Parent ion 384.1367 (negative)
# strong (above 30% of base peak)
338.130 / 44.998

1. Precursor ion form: [M+HCOO]-
2. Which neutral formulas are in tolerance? C19H18FN3O2 (+0.6 ppm), C12H26N3O4PS (+1.0 ppm), C12H18FN9S (-1.5 ppm), C11H25N5O3S2 (-4.1 ppm); 26 CHNOPSFCl formulas within 5 ppm
3. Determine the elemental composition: C19H18FN3O2
4. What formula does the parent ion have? C20H19FN3O4-
5. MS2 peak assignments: 338.130 C19H17FN3O2-
6. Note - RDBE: 12
7. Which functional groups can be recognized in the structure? amide, benzene ring, pyridine, pyrrolidine, furan, aryl fluoride
8. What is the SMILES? O=C(NCc1ccco1)C1CCCN1c1ccnc2c(F)cccc12
9. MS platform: Orbitrap ID-X
10. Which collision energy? 15% (normalized)
